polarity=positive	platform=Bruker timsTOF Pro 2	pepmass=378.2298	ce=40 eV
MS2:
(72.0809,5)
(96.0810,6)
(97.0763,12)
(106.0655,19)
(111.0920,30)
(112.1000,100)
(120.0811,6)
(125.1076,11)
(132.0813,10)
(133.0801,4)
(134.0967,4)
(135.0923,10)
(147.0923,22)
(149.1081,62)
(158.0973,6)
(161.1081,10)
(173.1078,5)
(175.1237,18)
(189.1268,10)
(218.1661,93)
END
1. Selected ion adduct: [M+H]+
2. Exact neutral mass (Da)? 377.2216
3. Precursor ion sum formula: C22H28N5O+
4. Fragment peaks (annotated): 218.1661 C13H20N3+; 149.1081 C9H13N2+; 147.0923 C9H11N2+; 112.1000 C6H12N2+; 111.0920 C6H11N2+
5. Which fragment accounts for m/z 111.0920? C6H11N2+
6. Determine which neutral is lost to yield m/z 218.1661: C9H8N2O
7. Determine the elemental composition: C22H27N5O
8. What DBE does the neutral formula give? 12
9. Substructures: tertiary amine; benzene ring; pyridine; piperazine
10. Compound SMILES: Cc1ccc(-c2noc(C(C)N3CCN(Cc4ncccc4C)CC3)n2)cc1
